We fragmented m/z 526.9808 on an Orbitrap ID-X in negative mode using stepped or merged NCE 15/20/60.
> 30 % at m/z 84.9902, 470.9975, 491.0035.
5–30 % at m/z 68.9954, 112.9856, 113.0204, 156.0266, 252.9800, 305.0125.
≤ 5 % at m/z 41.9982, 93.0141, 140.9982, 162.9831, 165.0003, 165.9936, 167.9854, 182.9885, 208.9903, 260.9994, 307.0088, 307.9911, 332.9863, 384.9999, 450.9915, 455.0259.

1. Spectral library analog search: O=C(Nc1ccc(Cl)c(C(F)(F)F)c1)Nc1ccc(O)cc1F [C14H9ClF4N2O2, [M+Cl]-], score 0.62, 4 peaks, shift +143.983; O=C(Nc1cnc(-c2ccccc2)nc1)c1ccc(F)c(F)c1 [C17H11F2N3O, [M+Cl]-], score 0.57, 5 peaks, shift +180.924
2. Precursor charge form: [M+Cl]-
3. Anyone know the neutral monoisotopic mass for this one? 492.0123
4. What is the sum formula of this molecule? C17H9ClF8N2O4
5. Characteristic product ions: 41.9982 = cyanate
6. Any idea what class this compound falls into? Benzenoids / Phenol ethers
7. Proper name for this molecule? Novaluron
8. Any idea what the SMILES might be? O=C(NC(=O)c1c(F)cccc1F)Nc1ccc(OC(F)(F)C(F)OC(F)(F)F)c(Cl)c1
